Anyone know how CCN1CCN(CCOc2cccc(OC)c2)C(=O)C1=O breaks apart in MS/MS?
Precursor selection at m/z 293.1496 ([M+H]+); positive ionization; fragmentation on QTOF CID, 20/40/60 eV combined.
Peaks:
strong (>30%): 169.0982 [C8H13N2O2+]
medium (5-30%): 141.1028 [C7H13N2O+] 293.1504 [C15H21N2O4+] 70.0654 [C4H8N+]
weak (<5%): 141.0663 [C6H9N2O2+] 113.1078 [C6H13N2+]
Collision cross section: 163.5
